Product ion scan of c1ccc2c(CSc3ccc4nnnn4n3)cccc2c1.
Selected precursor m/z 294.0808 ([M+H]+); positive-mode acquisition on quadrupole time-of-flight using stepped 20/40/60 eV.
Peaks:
peak 173.0425 / 11
peak 141.0703 / 100
peak 129.0701 / 2
peak 115.0545 / 25
